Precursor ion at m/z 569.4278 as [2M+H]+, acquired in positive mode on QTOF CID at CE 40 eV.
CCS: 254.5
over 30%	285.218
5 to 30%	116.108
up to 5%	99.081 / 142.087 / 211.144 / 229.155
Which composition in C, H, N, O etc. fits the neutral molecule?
C15H28N2O3
Can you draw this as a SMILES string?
CC(C)(C)OC1CC(NC(=O)N2CCC(CCO)C2)C1
